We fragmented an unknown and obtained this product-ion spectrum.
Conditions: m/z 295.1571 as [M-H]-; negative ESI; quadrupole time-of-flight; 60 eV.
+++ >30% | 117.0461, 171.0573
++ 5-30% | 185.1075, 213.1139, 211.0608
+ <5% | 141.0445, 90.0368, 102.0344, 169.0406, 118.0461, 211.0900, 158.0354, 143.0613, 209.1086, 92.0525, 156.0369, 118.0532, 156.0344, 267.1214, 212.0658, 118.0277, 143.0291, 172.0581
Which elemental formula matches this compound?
C17H20N4O
Best-matching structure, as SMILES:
O=C(Nc1ccc(-c2nnc3n2CCCC3)cc1)C1CCC1
State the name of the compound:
N-(4-{5H,6H,7H,8H-[1,2,4]triazolo[4,3-a]pyridin-3-yl}phenyl)cyclobutanecarboxamide
